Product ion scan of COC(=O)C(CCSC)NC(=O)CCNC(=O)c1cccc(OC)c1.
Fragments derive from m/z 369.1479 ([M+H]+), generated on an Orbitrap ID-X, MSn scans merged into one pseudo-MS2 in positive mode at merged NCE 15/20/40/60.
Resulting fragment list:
• 51.0229 62 (C4H3+)
• 56.0494 103 (C3H6N+)
• 61.0105 130 (C2H5S+)
• 64.0307 79 (C5H4+)
• 77.0385 162 (C6H5+)
• 92.0256 201 (C6H4O+)
• 95.0490 146 (C6H7O+)
• 104.0527 134 (C4H10NS+)
• 107.0490 59 (C7H7O+)
• 121.0647 170
• 125.0595 295
• 135.0439 999 (C8H7O2+)
• 147.0473 54 (C6H11O2S+)
• 164.0737 148 (C6H14NO2S+)
• 206.0810 625 (C11H12NO3+)
• 369.1477 51 (C17H25N2O5S+)
